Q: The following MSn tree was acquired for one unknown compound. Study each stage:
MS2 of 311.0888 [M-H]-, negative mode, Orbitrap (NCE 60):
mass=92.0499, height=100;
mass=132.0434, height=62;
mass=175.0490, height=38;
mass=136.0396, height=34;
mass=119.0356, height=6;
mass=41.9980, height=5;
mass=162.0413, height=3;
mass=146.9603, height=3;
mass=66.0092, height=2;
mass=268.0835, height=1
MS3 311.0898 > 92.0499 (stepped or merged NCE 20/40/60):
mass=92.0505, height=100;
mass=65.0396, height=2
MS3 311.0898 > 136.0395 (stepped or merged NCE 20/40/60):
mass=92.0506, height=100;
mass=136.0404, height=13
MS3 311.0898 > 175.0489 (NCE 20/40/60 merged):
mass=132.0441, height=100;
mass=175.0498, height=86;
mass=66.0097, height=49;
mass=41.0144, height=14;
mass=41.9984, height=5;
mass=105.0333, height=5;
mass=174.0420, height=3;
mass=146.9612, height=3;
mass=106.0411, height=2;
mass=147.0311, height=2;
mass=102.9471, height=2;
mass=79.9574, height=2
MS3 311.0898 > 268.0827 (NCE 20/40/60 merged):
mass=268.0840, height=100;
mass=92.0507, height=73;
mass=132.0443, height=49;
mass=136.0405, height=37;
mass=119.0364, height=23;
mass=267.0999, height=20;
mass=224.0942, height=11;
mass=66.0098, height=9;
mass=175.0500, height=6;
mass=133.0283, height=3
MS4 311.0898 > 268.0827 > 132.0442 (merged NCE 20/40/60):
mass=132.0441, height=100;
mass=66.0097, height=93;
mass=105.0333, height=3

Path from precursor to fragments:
C14H11N6O3- -(C8H5N5O3)-> C6H6N-
C14H11N6O3- -(C7H5N5O)-> C7H6NO2-
C14H11N6O3- -(C7H6NO2)-> C7H5N5O-
C14H11N6O3- -(CHNO)-> C13H10N5O2- -(C7H6NO2)-> C6H4N4-
FORMULA	C14H12N6O3
SMILES	Nc1nc(=O)c2nc(CNc3ccc(C(=O)O)cc3)cnc2[nH]1
